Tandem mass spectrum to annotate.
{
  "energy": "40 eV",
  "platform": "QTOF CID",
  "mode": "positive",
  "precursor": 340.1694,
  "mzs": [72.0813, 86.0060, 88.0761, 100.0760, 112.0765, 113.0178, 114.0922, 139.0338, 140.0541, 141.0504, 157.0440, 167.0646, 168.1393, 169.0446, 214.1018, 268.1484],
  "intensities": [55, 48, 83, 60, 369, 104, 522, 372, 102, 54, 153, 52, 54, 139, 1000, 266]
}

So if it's [M+H]+, the molecule itself is 340.1694 - 1.0073 = 339.1621 Da.
Taking C16H25N3O3S from the 41 candidates at 10 ppm (+1.4 ppm error, RDBE 6).
Formulas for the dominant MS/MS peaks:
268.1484 C13H22N3OS+, loss of C3H4O2
214.1018 C9H16N3OS+, loss of C7H10O2
169.0446 C7H9N2OS+, loss of C9H17NO2
157.0440 C6H9N2OS+, loss of C10H17NO2
139.0338 C6H7N2S+, loss of C10H19NO3
114.0922 C6H12NO+, loss of C10H14N2O2S
112.0765 C6H10NO+, loss of C10H16N2O2S
Record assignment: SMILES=CC(OCC1CC1)C(=O)N(CC1CN(C)CCO1)c1nccs1; formula=C16H25N3O3S
